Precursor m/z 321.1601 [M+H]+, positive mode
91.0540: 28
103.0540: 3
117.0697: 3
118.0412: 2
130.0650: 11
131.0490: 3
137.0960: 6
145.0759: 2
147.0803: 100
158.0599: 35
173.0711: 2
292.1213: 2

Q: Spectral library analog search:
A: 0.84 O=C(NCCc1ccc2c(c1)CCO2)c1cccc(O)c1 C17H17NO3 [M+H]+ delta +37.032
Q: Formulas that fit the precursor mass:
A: C12H22ClFN6O (+0.2 ppm), C14H25ClF4O (-0.6 ppm), C20H20N2O2 (+1.1 ppm); 19 CHNOPSFCl formulas within 5 ppm
Q: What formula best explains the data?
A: C20H20N2O2
Q: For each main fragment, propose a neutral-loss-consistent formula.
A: 158.0599 C10H8NO+; 147.0803 C10H11O+; 131.0490 C9H7O+; 130.0650 C9H8N+; 91.0540 C7H7+
Q: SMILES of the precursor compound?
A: CCCc1ccc(C(=O)NCc2ccc(-c3ccoc3)nc2)cc1
Q: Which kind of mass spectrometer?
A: Orbitrap ID-X
Q: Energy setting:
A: NCE 60%
